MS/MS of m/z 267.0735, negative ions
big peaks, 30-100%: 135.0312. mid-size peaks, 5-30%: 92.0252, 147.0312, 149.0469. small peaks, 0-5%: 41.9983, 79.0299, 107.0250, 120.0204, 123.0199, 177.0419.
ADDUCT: [M-H]-
FORMULA: C10H12N4O5
PRECURSOR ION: C10H11N4O5-
FRAGMENTS: 149.0469 C6H5N4O-, 147.0312 C6H3N4O-, 135.0312 C5H3N4O-
RDBE: 7
CLASS: Nucleosides, nucleotides, and analogues > Pyrazolo3,4-dpyrimidine glycosides
SMILES: OCC1OC(n2ncc3c(O)ncnc32)C(O)C1O
INSTRUMENT: Orbitrap ID-X
COLLISION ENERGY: 60% (normalized)
